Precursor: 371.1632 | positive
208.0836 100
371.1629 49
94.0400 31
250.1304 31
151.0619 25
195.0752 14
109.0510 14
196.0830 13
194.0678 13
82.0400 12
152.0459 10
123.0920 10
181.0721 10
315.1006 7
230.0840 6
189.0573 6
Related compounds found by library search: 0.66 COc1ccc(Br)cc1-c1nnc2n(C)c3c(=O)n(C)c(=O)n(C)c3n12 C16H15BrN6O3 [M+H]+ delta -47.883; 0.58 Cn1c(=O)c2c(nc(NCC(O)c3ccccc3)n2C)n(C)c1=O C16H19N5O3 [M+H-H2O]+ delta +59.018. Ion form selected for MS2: [M+H]+. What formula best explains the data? C18H19FN6O2. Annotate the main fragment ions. 315.1006 C14H12FN6O2+. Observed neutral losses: C4H8 (butene) to 315.1006. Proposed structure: n1(C)c(=O)c2c(n(C)c1=O)n1c(-c3ccc(F)cc3)nnc1n2CCCC. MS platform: Bruker timsTOF Pro 2. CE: stepped 20/40/60 eV. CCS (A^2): 186.4.
